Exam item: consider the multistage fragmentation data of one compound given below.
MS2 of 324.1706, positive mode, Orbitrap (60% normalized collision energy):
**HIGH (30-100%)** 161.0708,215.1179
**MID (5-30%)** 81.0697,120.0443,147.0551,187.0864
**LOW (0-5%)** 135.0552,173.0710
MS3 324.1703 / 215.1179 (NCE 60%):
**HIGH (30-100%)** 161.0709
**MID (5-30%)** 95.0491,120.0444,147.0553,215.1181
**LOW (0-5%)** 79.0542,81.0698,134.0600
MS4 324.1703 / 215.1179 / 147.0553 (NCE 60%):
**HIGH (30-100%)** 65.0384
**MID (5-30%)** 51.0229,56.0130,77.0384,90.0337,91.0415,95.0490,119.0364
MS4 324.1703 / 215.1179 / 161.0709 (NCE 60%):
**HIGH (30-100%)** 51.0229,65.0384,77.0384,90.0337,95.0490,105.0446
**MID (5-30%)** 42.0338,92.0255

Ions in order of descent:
C19H22N3O2+, minus C6H7NO gives C13H15N2O+, minus C5H8 gives C8H7N2O+
C19H22N3O2+, minus C6H7NO gives C13H15N2O+, minus C4H6 gives C9H9N2O+
Q: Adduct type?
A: [M+H]+
Q: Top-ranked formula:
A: C19H21N3O2
Q: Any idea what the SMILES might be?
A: C1CCN(c2nc3ccccc3o2)CC1COc1ccnc(C)c1
